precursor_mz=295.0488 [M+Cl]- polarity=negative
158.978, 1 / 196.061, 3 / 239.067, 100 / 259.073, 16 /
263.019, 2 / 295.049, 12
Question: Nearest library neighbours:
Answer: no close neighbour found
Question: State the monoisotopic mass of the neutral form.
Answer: 260.0808
Question: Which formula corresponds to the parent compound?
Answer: C10H13FN2O5
Question: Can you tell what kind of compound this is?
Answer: Nucleosides, nucleotides, and analogues > Pyrimidine nucleosides > Pyrimidine 2-deoxyribonucleosides
Question: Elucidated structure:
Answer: CC1(F)C(O)C(CO)OC1n1ccc(=O)[nH]c1=O
Question: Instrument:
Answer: Orbitrap ID-X
Question: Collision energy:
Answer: NCE 20
